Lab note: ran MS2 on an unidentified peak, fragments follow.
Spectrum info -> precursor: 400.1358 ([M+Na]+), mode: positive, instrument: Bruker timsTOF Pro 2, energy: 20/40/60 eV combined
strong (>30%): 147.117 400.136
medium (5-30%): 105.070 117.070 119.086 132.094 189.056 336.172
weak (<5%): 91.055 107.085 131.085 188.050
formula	C20H24FNO3S
smiles	C(c1ccc(C(C)(C)C)cc1)S(=O)(=O)C(C)C(=O)Nc1ccccc1F
